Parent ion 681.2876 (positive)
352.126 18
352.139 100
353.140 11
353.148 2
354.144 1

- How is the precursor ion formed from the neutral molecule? [2M+Na]+
- What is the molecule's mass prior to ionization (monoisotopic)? 329.1488
- Give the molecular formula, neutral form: C16H19N5O3
- Instrument: Bruker timsTOF Pro 2
- Which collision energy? 20 eV
- Collision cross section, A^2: 249.1
